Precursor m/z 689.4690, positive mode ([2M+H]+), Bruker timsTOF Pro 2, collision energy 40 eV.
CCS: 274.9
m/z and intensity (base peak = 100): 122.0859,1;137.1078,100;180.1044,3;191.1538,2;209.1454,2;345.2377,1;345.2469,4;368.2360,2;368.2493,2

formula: C18H28N6O
smiles: CN1C(=O)CC(CNCc2c[nH]nc2C(C)(C)C)C1c1cnn(C)c1
